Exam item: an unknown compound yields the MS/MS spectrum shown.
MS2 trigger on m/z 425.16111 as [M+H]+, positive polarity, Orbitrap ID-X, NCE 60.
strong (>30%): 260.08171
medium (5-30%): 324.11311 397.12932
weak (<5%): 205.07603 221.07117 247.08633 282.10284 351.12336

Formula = C25H20N4O3
Groups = ester; amide; benzene ring; pyridine; pyrimidine
Smiles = CCOC(=O)c1cccc(NC(=O)c2cnc(-c3ccccc3)nc2-c2ccncc2)c1
Name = ETHYL 3-[2-PHENYL-4-(PYRIDIN-4-YL)PYRIMIDINE-5-AMIDO]BENZOATE
